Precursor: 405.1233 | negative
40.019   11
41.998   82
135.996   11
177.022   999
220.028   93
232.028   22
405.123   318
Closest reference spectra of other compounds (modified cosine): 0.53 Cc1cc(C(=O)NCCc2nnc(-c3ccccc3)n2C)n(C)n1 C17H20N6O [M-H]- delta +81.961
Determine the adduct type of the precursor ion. [M-H]-
Monoisotopic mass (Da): 406.1309
Possible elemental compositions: C21H19ClN6O (-0.8 ppm), C12H21F3N4O8 (-1.4 ppm), C17H20FN6O3P (-3.1 ppm); 90 CHNOPSFCl formulas within 5 ppm
What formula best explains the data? C21H19ClN6O
Double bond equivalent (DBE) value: 15
Structural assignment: O=C(c1cc(-c2ccc(Cl)cc2)n[nH]1)N1CCCC(c2nnc3ccccn23)C1
Instrument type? Orbitrap ID-X, MSn scans merged into one pseudo-MS2
CE: merged NCE 20/40/45/60
